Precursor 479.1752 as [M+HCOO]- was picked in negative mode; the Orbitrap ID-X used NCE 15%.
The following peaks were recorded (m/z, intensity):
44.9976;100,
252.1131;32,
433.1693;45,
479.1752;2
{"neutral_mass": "434.1776", "precursor_ion": "C25H27N4O4S-", "fragments": "433.1693 C24H25N4O2S-; 252.1131 C15H14N3O-", "neutral_losses": "CH2O2 (formic acid from the adduct) to 433.1693", "formula": "C24H26N4O2S", "rdbe": "14", "groups": "amide; benzene ring; thiophene; pyrazole", "smiles": "CC(C)c1ccc(-c2cc3c(=O)n(CCC(=O)NCCc4cccs4)ccn3n2)cc1"}
